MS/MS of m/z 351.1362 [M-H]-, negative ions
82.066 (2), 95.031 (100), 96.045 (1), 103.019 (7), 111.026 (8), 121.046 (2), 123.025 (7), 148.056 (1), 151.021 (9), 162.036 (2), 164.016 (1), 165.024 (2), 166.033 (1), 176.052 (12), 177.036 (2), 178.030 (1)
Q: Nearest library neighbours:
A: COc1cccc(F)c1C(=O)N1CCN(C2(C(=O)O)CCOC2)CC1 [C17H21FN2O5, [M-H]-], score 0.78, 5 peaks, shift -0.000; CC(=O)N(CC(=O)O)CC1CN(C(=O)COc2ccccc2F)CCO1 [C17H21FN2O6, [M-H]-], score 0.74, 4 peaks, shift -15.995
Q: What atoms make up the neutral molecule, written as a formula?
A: C17H21FN2O5
Q: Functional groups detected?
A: carboxylic acid, amide, methoxy, tertiary amine, benzene ring, piperazine, aryl fluoride
Q: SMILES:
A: COc1ccc(F)cc1C(=O)N1CCN(C2(C(=O)O)CCOC2)CC1
Q: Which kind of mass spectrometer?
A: Bruker timsTOF Pro 2
Q: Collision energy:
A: 60 eV
Q: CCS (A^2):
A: 181.0
